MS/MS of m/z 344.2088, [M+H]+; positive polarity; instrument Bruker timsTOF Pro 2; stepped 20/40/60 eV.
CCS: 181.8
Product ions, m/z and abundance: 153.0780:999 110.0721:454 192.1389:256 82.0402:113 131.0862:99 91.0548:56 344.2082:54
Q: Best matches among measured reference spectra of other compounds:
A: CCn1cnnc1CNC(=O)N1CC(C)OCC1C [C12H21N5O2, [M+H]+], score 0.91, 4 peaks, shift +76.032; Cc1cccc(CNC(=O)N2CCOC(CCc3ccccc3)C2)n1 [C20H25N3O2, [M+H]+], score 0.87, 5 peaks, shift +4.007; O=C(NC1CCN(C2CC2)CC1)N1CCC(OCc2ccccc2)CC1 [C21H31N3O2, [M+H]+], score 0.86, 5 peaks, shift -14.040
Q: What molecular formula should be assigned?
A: C18H25N5O2
Q: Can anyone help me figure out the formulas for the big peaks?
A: 192.1389 C12H18NO+; 153.0780 C6H9N4O+; 131.0862 C10H11+; 110.0721 C5H8N3+; 82.0402 C3H4N3+
Q: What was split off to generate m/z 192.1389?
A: C6H8N4O
Q: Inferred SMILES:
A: CCn1cnnc1CNC(=O)N1CCOC(CCc2ccccc2)C1
